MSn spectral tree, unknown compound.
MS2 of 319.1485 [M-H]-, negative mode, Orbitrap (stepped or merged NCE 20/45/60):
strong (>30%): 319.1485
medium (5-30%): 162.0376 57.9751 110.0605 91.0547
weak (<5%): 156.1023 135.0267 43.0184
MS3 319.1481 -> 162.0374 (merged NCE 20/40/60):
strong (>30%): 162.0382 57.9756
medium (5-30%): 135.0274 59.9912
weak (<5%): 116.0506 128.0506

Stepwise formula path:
C17H23N2O2S- -(C8H15NO2)-> C9H8NS-
{"formula": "C17H24N2O2S", "smiles": "CCOC(=O)C1CCN(C(=S)NCCc2ccccc2)CC1"}
